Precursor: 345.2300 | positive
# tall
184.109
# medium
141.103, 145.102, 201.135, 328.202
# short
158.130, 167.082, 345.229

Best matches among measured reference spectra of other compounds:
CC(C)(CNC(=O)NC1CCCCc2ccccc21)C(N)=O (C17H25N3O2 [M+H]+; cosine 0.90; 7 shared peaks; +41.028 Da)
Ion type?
[M+H]+
Top-ranked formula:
C19H28N4O2
Can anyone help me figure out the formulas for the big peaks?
328.202 C19H26N3O2+, 201.135 C8H17N4O2+, 184.109 C8H14N3O2+, 145.102 C11H13+, 141.103 C7H13N2O+
Losses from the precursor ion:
H3N (ammonia) to 328.202
Note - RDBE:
8
What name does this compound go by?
3-[(carbamoylamino)methyl]-N-{6,7,8,9-tetrahydro-5H-benzo[7]annulen-5-yl}piperidine-1-carboxamide
Identify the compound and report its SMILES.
N(CC1CCCN(C(=O)NC2CCCCc3ccccc32)C1)C(N)=O
Which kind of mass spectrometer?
Bruker timsTOF Pro 2
Energy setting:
20 eV
